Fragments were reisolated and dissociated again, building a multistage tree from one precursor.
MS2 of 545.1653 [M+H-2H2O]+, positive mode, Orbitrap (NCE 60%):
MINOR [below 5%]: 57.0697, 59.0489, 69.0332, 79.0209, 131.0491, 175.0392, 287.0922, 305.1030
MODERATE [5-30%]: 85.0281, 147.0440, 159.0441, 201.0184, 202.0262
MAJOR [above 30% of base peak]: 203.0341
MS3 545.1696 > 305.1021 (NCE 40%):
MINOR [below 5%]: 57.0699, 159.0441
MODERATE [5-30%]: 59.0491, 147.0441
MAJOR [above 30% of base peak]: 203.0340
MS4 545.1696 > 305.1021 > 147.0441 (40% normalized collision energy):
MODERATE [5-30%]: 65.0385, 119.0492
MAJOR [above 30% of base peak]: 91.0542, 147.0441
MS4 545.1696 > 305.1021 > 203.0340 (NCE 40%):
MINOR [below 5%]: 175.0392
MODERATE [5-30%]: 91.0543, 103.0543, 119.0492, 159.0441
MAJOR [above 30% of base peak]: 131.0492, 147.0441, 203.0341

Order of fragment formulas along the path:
C27H29O12+ -(C11H12O6)-> C16H17O6+ -(C7H10O4)-> C9H7O2+
C27H29O12+ -(C11H12O6)-> C16H17O6+ -(C5H10O2)-> C11H7O4+
- Based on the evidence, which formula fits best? C27H32O14
- Natural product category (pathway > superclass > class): Shikimates and Phenylpropanoids > Flavonoids
- 2D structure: O=C1CC(c2ccc(O)cc2)Oc2cc(OC3OC(COC4OC(C)C(O)C(O)C4O)C(O)C(O)C3O)cc(O)c21
- Putative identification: Naringenin-7-O-rutinoside
